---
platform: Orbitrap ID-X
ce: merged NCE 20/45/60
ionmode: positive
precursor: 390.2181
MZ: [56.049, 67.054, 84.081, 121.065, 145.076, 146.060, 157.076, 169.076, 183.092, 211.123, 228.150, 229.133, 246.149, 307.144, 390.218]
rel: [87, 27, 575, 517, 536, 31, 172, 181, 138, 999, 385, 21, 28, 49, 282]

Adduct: [M+H]+
Formula: C24H27N3O2
Smiles: n1ccc2ccccc2c1N(C(=O)CCc1ccc(OC)cc1)C1CCCNC1
Name: R-IMPP
